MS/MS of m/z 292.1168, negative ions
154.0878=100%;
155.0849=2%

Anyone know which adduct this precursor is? [M-H]-
Which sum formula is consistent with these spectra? C13H18F3NO3
Can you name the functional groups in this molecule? carboxylic acid; amide; piperidine; trifluoromethyl
Elucidated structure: CC(CC(=O)N1CC2CCC1C(C(=O)O)C2)C(F)(F)F
MS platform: Bruker timsTOF Pro 2
Collision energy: 60 eV
Collision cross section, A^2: 162.2
